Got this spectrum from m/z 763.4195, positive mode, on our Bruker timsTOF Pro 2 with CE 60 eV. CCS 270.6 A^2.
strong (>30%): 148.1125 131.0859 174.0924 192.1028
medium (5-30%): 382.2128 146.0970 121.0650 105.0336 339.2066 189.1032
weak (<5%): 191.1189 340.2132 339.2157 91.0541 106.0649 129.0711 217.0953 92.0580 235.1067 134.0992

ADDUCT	[2M+H]+
FORMULA	C22H27N3O3
FRAGMENTS	382.2128 C22H28N3O3+; 192.1028 C11H14NO2+; 174.0924 C11H12NO+; 148.1125 C10H14N+; 146.0970 C10H12N+; 131.0859 C10H11+; 121.0650 C8H9O+; 105.0336 C7H5O+
SMILES	CCNC(=O)COc1cccc(CNC(=O)N2CCC(c3ccccc3)C2)c1
